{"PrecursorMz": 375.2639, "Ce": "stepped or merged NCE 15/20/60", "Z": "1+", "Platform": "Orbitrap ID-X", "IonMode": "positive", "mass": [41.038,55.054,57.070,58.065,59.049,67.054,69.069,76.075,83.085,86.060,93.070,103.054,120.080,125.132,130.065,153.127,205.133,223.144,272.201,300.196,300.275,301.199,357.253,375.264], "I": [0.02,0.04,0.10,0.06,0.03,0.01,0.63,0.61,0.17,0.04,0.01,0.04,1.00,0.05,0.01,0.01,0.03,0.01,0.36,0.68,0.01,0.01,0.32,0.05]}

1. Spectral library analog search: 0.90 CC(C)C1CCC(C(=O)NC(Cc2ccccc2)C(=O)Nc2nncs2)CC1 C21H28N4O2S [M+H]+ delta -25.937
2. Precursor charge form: [M+H]+
3. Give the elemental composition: C22H34N2O3
4. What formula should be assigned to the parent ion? C22H35N2O3+
5. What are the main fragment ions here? 357.253 C22H33N2O2+, 300.196 C19H26NO2+, 272.201 C18H26NO+, 120.080 C8H10N+, 83.085 C6H11+, 76.075 C3H10NO+, 69.069 C5H9+, 57.070 C4H9+
6. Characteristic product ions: 120.080 = phenylalanine immonium, 57.070 = butyl cation
7. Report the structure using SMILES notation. C1CC(C(=O)NC(Cc2ccccc2)C(=O)NC(C)CO)CCC1C(C)C
